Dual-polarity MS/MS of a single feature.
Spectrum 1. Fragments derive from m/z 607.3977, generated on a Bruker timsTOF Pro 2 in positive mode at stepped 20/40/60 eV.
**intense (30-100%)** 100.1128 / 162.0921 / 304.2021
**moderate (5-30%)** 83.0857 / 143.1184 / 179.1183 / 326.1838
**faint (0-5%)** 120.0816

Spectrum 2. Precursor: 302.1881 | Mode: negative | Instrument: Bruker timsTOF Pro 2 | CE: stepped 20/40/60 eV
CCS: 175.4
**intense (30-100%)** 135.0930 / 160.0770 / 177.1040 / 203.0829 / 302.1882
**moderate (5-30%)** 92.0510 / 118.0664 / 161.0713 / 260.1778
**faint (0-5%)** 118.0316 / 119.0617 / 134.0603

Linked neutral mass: 303.1952 from 607.3977 as [2M+H]+, 303.1954 from 302.1881 as [M-H]-
formula: C17H25N3O2
fragments: from the [M-H]- precursor, 260.1778 C15H22N3O-, 203.0829 C11H11N2O2-, 177.1040 C10H13N2O-, 160.0770 C10H10NO-, 135.0930 C8H11N2-
smiles: CC(=O)Nc1cccc(C(C)NC(=O)NC2CCCCC2)c1
